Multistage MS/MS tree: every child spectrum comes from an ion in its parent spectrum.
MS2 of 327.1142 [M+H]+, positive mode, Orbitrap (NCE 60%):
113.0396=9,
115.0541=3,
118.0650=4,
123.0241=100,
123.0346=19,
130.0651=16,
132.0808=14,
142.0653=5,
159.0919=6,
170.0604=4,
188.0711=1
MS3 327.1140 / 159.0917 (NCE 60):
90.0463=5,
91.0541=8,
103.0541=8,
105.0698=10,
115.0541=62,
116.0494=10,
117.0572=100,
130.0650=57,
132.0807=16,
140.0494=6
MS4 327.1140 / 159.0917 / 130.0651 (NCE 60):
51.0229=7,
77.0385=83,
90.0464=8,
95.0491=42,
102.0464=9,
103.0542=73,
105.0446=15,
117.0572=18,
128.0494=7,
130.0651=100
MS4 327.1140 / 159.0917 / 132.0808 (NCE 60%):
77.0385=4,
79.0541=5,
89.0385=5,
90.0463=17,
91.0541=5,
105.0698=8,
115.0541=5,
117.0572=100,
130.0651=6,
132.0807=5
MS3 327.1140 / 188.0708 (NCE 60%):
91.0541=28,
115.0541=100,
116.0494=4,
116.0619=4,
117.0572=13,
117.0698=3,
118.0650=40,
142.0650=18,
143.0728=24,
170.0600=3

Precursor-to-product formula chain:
C18H16FN2O3+, minus C8H5FO3 gives C10H11N2+, minus CH3N gives C9H8N+
C18H16FN2O3+, minus C8H5FO3 gives C10H11N2+, minus CHN gives C9H10N+
C18H16FN2O3+, minus C7H6FNO gives C11H10NO2+
formula	C18H15FN2O3
name	2-[(4-fluorobenzoyl)amino]-3-(1H-indol-3-yl)propanoic acid
smiles	O=C(NC(Cc1c[nH]c2ccccc12)C(=O)O)c1ccc(F)cc1
